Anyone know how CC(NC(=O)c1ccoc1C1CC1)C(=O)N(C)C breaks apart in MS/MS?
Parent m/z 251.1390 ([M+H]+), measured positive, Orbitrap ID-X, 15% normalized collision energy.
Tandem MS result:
46.065:63
107.049:3
135.044:62
178.086:49
206.081:100
